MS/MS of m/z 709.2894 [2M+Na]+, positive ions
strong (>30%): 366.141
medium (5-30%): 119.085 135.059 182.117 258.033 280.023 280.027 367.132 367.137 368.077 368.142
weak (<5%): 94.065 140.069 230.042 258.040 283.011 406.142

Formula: C16H20F3N3O2
Fragments: 230.042 C10H7F3NO2+; 182.117 C10H16NO2+
Smiles: CC1(C)CN(C(=O)CNC(=O)c2cccnc2)CCC1C(F)(F)F
Instrument: Bruker timsTOF Pro 2
Collision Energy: 60 eV
Ccs: 259.4
